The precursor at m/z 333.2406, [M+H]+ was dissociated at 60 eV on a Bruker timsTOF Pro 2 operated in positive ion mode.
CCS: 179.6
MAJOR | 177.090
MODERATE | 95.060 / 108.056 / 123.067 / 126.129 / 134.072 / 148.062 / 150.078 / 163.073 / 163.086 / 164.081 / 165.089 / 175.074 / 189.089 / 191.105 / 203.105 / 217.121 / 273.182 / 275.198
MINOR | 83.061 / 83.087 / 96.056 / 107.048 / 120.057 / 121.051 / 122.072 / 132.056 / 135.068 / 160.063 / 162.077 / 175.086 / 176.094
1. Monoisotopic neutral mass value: 332.2325
2. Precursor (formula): C17H29N6O+
3. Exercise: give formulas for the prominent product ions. 275.198 C14H23N6+, 203.105 C9H11N6+, 191.105 C8H11N6+, 189.089 C8H9N6+, 177.090 C7H9N6+
4. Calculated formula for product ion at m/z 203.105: C9H11N6+
5. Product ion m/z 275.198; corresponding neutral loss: C3H6O
6. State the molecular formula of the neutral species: C17H28N6O
7. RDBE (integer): 7
8. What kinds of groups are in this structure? methoxy, aniline nitrogen, pyrazole
9. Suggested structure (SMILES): COCCn1c(-c2ccnn2C)nnc1N1CCCC(C)(C)CC1
